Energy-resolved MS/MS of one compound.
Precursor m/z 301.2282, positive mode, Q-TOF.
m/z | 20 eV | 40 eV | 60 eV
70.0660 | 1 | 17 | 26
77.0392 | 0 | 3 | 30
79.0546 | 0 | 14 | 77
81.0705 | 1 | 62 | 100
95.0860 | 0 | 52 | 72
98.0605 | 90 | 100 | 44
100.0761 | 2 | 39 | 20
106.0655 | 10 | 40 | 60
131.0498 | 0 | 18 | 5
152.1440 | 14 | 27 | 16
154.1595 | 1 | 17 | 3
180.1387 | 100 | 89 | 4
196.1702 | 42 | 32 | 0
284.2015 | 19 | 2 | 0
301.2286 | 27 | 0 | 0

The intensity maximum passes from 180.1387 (C11H18NO+) at low energy to 81.0705 (C6H9+) at high energy.
1. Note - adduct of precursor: [M+H]+
2. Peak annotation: 284.2015 C19H26NO+, 196.1702 C12H22NO+, 180.1387 C11H18NO+, 154.1595 C10H20N+, 152.1440 C10H18N+, 131.0498 C9H7O+, 106.0655 C7H8N+, 100.0761 C5H10NO+
3. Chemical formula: C19H28N2O
4. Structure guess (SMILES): NC(CC(=O)N1CCCC1CC1CCCC1)c1ccccc1
